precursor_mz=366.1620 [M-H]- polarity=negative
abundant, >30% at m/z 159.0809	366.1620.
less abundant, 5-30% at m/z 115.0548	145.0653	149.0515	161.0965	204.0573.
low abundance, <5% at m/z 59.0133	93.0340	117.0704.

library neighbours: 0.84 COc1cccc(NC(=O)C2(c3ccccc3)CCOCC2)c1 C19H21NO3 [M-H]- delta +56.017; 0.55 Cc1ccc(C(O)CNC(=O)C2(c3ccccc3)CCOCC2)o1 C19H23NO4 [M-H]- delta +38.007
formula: C21H22FN3O2
smiles: C1CC(C(=O)NCc2nc3cc(F)ccc3n2C)(c2ccccc2)CCO1
name: N-[(5-fluoro-1-methyl-1H-1,3-benzodiazol-2-yl)methyl]-4-phenyloxane-4-carboxamide
instrument: Orbitrap ID-X
collision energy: stepped or merged NCE 20/30/60
